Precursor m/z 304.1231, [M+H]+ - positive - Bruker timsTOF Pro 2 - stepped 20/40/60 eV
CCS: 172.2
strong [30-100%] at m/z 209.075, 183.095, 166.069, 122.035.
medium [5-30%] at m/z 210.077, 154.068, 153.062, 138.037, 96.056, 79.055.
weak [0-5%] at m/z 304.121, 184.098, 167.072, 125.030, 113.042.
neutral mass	303.1154
formula	C14H17N5OS
smiles	n1cccc(NC(=O)NCCc2nc3c(s2)CCCC3)n1
name	1-(pyridazin-3-yl)-3-[2-(4,5,6,7-tetrahydro-1,3-benzothiazol-2-yl)ethyl]urea
